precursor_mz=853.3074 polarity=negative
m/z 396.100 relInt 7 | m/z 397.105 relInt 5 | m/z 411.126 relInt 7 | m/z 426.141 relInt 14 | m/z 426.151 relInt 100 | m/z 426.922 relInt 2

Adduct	[2M-H]-
Formula	C22H25N3O4S
Instrument	Bruker timsTOF Pro 2
Collision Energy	60 eV
Ccs	288.3
